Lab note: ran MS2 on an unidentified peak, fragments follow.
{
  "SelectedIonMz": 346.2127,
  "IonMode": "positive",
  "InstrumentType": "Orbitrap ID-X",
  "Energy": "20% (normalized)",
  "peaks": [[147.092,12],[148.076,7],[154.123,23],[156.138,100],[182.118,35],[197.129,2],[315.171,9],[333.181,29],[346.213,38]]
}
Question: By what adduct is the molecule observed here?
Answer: [M+H]+
Question: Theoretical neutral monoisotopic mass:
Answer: 345.2052
Question: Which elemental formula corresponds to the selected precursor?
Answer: C19H28N3O3+
Question: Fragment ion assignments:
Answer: 182.118 C10H16NO2+; 156.138 C9H18NO+; 154.123 C9H16NO+
Question: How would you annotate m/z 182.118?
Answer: C10H16NO2+
Question: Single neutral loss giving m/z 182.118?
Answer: C9H12N2O
Question: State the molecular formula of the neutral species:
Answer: C19H27N3O3
Question: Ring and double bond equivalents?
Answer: 8
Question: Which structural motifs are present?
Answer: amide; urea; benzene ring; pyrrolidine
Question: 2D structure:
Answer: C1(C2CCN(C(=O)NCc3ccc(C(=O)NC)cc3)C2)CCOCC1
Question: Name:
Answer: N-{[4-(methylcarbamoyl)phenyl]methyl}-3-(oxan-4-yl)pyrrolidine-1-carboxamide
